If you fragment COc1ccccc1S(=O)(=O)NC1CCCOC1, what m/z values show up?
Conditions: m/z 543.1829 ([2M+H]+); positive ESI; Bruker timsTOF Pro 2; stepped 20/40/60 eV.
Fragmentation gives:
67.0543	3	C5H7+
85.0659	25	C5H9O+
171.0117	12	C7H7O3S+
272.0958	100	C12H18NO4S+
Collision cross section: 210.4
